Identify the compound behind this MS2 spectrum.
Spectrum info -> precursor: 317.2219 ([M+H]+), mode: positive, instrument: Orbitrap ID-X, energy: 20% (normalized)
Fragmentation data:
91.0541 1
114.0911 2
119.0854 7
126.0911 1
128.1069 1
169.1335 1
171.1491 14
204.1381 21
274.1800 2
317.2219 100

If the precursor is [M+H]+, then M = 317.2219 - 1.0073 = 316.2146 Da.
Formula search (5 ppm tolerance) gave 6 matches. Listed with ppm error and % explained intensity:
C9H26F2N8O2 -0.2 ppm, 5%
C14H29ClN6 +1.3 ppm, 42%
C19H28N2O2 -1.4 ppm, 100%
C12H25FN8O +3.4 ppm, 95%
C12H28N8S -3.6 ppm, 21%
Top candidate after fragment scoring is C19H28N2O2 at -1.4 ppm with RDBE 7.
The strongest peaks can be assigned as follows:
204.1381 C13H18NO+, loss of C6H11NO
171.1491 C9H19N2O+, loss of C10H10O
119.0854 C9H11+, loss of C10H18N2O2
Fragment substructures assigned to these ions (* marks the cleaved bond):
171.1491 *N1CCCN(C2CCOC2)CC1
119.0854 *C(CC)c1ccccc1
Our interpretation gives 1-[4-(oxolan-3-yl)-1,4-diazepan-1-yl]-2-phenylbutan-1-one (C19H28N2O2): CCC(C(=O)N1CCCN(C2CCOC2)CC1)c1ccccc1
